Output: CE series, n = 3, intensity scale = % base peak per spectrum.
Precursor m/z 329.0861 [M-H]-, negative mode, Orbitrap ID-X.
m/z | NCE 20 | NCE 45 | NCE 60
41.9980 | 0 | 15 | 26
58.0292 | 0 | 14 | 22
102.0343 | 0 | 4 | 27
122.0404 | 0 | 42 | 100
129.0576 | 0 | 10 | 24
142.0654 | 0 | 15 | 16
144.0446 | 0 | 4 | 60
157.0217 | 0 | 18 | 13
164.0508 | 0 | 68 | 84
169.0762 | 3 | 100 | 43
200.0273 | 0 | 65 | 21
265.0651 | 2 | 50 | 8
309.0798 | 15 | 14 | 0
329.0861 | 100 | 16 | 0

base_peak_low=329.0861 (C18H15ClFN2O-); base_peak_high=122.0404 (C7H5FN-)
- Molecular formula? C18H16ClFN2O
- SMILES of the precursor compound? O=C(CCc1ccc2[nH]ccc2c1)NCc1ccc(F)c(Cl)c1
- Record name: N-[(3-CHLORO-4-FLUOROPHENYL)METHYL]-3-(1H-INDOL-5-YL)PROPANAMIDE
